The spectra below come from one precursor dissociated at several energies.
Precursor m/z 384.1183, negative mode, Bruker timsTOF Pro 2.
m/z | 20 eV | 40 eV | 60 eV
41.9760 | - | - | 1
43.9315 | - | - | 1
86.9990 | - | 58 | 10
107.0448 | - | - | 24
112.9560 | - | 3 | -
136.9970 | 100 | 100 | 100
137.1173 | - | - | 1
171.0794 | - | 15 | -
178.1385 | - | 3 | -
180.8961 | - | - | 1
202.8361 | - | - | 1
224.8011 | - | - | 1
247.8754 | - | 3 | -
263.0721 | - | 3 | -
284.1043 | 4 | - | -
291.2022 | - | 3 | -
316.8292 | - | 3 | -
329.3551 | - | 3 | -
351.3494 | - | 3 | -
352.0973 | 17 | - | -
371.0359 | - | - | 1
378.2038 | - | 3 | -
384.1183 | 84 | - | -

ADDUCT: [M-H]-
FORMULA: C17H18F3N3O4
NAME: N-[(4-methoxyoxan-4-yl)methyl]-3-[5-(trifluoromethyl)-1,2,4-oxadiazol-3-yl]benzamide
SMILES: C(NC(=O)c1cccc(-c2noc(C(F)(F)F)n2)c1)C1(OC)CCOCC1
